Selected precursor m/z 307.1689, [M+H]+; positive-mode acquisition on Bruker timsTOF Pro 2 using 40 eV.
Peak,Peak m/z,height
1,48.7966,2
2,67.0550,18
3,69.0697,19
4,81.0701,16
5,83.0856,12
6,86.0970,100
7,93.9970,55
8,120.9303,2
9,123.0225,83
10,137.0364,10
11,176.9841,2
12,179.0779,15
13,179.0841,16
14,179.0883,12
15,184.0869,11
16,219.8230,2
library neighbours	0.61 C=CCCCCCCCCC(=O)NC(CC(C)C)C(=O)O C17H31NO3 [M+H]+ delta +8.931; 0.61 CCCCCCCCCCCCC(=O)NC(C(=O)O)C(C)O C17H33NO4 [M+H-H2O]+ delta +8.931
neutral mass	306.1613
formula	C13H26N2O4S
fragments	123.0225 C2H7N2O2S+, 93.9970 CH4NO2S+, 86.0970 C5H12N+
diagnostic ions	86.0970 = leucine/isoleucine immonium
rdbe	2
smiles	CCC(C)C(NS(=O)(=O)N(C)C1CCCCC1)C(=O)O
name	(2S,3S)-2-{[cyclohexyl(methyl)sulfamoyl]amino}-3-methylpentanoic acid
